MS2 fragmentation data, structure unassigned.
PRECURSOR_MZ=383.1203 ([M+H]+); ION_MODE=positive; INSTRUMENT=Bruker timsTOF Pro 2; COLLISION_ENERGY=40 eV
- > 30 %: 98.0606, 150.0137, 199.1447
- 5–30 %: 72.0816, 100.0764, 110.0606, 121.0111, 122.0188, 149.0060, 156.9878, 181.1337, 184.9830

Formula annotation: C18H23ClN2O3S
Putative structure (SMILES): O=C(C1CC1c1ccc(Cl)s1)N1CCCC(O)(C(=O)N2CCCC2)C1
